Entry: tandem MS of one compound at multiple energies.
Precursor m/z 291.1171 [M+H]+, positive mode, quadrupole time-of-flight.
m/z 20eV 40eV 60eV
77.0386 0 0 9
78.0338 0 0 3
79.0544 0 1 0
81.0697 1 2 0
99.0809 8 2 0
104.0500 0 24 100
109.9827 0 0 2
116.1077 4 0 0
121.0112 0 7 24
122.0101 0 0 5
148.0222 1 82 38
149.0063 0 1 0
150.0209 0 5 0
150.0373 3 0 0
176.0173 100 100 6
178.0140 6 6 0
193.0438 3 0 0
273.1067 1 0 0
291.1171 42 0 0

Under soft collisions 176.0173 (C9H6NOS+) leads; under hard collisions 104.0500 (C7H6N+) leads.
FRAGMENTS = 176.0173 C9H6NOS+, 148.0222 C8H6NS+, 104.0500 C7H6N+
FORMULA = C15H18N2O2S
SMILES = CC(NC(=O)c1sccc1-n1cccc1)C1CCCO1
NAME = N-[1-(oxolan-2-yl)ethyl]-3-(1H-pyrrol-1-yl)thiophene-2-carboxamide
